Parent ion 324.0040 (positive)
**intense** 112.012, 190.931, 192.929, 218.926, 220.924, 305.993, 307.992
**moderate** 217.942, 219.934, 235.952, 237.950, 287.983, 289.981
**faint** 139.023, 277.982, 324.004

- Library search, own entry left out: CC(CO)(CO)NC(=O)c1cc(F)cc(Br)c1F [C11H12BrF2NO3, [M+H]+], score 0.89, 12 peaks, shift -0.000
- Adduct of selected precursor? [M+H]+
- Neutral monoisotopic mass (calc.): 322.9969
- Formula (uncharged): C11H12BrF2NO3
- SMILES: CC(O)C(CO)NC(=O)c1cc(F)cc(Br)c1F
- MS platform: Bruker timsTOF Pro 2
- Collision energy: stepped 20/40/60 eV
- CCS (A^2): 158.4
